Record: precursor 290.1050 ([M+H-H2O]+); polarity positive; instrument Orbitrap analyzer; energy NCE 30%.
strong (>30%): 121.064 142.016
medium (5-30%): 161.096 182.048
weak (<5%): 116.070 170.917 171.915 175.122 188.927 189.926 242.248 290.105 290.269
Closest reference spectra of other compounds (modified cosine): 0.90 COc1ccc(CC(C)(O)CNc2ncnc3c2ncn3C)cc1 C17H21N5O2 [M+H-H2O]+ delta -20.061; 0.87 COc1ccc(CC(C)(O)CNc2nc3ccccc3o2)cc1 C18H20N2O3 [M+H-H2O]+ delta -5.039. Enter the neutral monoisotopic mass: 307.1088. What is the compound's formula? C15H18ClN3O2. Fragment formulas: 182.048 C8H9ClN3+; 161.096 C11H13O+; 142.016 C5H5ClN3+; 121.064 C8H9O+. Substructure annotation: alcohol; methoxy; benzene ring; pyrimidine; aryl chloride. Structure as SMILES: COc1ccc(CC(C)(O)CNc2ncc(Cl)cn2)cc1. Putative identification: 1-[(5-Chloropyrimidin-2-yl)amino]-3-(4-methoxyphenyl)-2-methylpropan-2-ol.
